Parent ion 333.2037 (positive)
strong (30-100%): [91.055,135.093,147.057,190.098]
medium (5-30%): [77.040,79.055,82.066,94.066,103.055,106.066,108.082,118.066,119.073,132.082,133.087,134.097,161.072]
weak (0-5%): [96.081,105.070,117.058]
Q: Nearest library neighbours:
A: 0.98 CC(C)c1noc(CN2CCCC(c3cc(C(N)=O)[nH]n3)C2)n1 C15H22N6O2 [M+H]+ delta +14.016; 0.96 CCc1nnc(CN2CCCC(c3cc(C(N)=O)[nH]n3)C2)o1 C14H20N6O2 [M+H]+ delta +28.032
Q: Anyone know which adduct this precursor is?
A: [M+H]+
Q: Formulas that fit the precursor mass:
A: C16H24N6O2 (+1.1 ppm), C18H30F2OS (-6.4 ppm), C18H33ClOS (+7.1 ppm); 26 CHNOPSFCl formulas within 10 ppm
Q: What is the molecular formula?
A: C16H24N6O2
Q: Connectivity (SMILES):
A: CC(C)(C)c1nc(CN2CCCC(c3cc(C(N)=O)[nH]n3)C2)no1
Q: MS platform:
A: Bruker timsTOF Pro 2
Q: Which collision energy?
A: 60 eV
Q: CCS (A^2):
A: 190.7
